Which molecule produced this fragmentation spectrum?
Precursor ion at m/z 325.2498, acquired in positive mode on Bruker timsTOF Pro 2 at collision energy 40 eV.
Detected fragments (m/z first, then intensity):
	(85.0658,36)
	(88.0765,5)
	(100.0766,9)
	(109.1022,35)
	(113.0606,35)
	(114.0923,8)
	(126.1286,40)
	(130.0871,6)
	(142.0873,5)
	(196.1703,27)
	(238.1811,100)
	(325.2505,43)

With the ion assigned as [M+H]+, the free molecule has mass 325.2498 - 1.0073 = 324.2425.
Candidates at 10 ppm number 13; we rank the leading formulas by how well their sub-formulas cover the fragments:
C18H32N2O3 +3.8 ppm, 100%
C12H33N6O2P +7.0 ppm, 75%
C11H29FN8O2 +8.6 ppm, 75%
C11H32N8OS +1.7 ppm, 66%
Most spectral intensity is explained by C18H32N2O3; it sits at +3.8 ppm with RDBE 4.
Explained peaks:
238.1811 C14H24NO2+, loss of morpholine (C4H9NO)
196.1703 C12H22NO+, loss of C6H11NO2
126.1286 C8H16N+, loss of C10H17NO3
113.0606 C6H9O2+, loss of C12H24N2O
109.1022 C8H13+, loss of C10H20N2O3
100.0766 C5H10NO+, loss of C13H23NO2; methylene-morpholinium
85.0658 C5H9O+, loss of C13H24N2O2
Matched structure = N-({1-[(morpholin-4-yl)methyl]cyclohexyl}methyl)oxane-4-carboxamide, C18H32N2O3, O=C(NCC1(CN2CCOCC2)CCCCC1)C1CCOCC1
